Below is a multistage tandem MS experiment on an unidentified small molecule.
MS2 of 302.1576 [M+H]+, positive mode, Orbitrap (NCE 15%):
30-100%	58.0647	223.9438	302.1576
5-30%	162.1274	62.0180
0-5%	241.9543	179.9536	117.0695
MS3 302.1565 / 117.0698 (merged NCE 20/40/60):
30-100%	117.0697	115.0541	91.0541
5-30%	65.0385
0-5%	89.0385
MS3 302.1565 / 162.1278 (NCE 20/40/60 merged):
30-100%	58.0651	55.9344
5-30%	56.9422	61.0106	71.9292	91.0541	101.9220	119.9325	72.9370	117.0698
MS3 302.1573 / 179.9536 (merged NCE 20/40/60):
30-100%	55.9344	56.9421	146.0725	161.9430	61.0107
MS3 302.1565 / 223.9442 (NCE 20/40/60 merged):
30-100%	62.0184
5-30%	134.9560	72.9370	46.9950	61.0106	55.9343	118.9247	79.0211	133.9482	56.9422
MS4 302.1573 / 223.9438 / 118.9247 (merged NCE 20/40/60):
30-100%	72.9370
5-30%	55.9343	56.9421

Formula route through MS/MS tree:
C18H24NOS+, minus C9H15NOS gives C9H9+
C18H24NOS+, minus C7H8OS gives C11H16N+
1. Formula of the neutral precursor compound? C18H23NOS
2. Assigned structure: COc1ccccc1SC(CCN(C)C)c1ccccc1
